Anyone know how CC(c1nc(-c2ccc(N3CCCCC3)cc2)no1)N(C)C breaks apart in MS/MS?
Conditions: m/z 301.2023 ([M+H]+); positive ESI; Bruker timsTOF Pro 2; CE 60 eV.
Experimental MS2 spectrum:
70.067;3  72.081;12  77.039;3  102.034;6  104.050;12
118.053;2  119.060;3  131.061;100  145.077;3  147.056;4
174.067;6  187.124;5
